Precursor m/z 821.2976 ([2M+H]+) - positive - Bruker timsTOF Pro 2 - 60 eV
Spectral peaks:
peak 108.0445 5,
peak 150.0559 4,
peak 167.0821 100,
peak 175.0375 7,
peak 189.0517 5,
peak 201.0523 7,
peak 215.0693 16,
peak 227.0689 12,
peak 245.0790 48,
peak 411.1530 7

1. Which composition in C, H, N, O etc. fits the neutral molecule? C20H21F3N2O4
2. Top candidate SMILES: O=C(CCc1ccc(=O)[nH]c1)NC1(c2cccc(OC(F)(F)F)c2)CCOCC1
